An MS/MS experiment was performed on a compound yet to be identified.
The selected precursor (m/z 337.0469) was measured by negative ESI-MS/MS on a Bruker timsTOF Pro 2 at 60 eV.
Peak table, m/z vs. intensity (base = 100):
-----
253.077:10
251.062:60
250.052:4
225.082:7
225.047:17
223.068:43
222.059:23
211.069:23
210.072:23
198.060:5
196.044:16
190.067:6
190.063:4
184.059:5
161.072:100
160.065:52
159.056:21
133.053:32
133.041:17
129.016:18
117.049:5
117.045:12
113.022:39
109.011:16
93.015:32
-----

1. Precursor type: [M-H]-
2. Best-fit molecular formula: C15H12F2N2O3S
3. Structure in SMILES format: O=C1CCc2cc(NS(=O)(=O)c3cccc(F)c3F)ccc2N1
